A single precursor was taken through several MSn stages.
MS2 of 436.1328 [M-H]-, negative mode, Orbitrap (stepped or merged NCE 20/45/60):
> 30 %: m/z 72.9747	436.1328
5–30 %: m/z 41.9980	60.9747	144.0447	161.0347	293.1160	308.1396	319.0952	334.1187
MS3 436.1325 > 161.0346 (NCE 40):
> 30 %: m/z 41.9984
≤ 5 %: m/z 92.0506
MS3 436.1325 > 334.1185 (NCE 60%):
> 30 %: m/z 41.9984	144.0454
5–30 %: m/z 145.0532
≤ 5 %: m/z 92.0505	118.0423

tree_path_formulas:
C23H22N3O4S- -(C15H17NO2S)-> C8H5N2O2-
C23H22N3O4S- -(C4H6OS)-> C19H16N3O3-
{"formula": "C23H23N3O4S", "smiles": "COc1ccc2[nH]cc(CCNC(=O)c3ccc(NC(=O)C4=CSCCO4)cc3)c2c1", "name": "N-(4-{[2-(5-METHOXY-1H-INDOL-3-YL)ETHYL]CARBAMOYL}PHENYL)-5,6-DIHYDRO-1,4-OXATHIINE-2-CARBOXAMIDE"}
